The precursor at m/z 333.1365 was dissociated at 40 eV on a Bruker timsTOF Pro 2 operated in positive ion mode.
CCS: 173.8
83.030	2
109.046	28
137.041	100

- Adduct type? [M+H]+
- Assigned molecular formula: C16H17FN4O3
- Write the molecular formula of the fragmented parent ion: C16H18FN4O3+
- Hallmark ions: 109.046 = fluorobenzyl
- Annotation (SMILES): Cc1cc(F)ccc1C(=O)N1CC2COCC2(c2nnc(N)o2)C1
